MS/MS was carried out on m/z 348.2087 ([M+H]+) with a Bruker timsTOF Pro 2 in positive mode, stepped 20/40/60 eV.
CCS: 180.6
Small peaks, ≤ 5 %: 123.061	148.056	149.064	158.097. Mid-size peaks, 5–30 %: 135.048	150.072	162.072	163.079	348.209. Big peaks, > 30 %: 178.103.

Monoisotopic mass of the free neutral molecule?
347.2009
Deduce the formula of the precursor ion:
C19H27FN3O2+
Which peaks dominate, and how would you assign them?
178.103 C11H13FN+, 163.079 C10H10FN+, 162.072 C10H9FN+, 150.072 C9H9FN+, 135.048 C8H6FN+
Q: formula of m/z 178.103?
C11H13FN+
To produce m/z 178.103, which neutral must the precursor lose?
C8H14N2O2
Give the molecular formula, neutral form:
C19H26FN3O2
Anyone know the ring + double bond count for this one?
8
Contained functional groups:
amide; aniline nitrogen; benzene ring; piperidine; aryl fluoride
What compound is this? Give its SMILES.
C1CC(NC(C)=O)CN(C(=O)CN2CCCc3c(C)ccc(F)c32)C1
Substance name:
N-{1-[2-(8-fluoro-5-methyl-1,2,3,4-tetrahydroquinolin-1-yl)acetyl]piperidin-3-yl}acetamide
